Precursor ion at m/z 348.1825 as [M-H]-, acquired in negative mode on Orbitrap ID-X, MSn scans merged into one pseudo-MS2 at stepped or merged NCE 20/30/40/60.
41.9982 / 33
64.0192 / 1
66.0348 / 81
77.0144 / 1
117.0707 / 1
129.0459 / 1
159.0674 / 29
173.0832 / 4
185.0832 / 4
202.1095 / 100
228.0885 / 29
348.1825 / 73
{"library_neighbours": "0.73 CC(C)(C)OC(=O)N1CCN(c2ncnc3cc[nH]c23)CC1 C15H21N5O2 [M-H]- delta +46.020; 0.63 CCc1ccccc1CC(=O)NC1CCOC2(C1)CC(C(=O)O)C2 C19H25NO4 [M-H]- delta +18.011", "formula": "C20H23N5O", "smiles": "CCC(C(=O)NCCNc1ccc(-n2cccc2)nn1)c1ccccc1"}
